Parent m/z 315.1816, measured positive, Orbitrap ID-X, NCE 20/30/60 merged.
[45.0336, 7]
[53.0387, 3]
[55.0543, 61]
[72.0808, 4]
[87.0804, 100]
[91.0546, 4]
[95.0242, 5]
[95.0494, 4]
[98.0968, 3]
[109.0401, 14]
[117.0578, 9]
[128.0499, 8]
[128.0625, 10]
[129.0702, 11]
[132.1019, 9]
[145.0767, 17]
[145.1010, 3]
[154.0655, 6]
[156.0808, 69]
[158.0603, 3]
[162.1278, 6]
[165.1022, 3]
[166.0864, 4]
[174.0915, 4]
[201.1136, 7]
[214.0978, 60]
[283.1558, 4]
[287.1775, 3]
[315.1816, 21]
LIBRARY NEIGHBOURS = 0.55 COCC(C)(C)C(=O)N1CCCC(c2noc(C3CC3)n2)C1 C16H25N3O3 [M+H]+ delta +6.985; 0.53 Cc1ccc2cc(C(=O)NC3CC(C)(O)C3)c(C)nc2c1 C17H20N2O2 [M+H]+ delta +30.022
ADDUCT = [M+H]+
FORMULA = C17H22N4O2
FRAGMENTS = 283.1558 C16H19N4O+, 201.1136 C11H13N4+, 132.1019 C6H14NO2+, 95.0494 C6H7O+, 87.0804 C5H11O+, 72.0808 C4H10N+, 55.0543 C4H7+, 45.0336 C2H5O+
SMILES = COCC(C)(C)C(=O)N1CCc2c(nnn2-c2ccccc2)C1
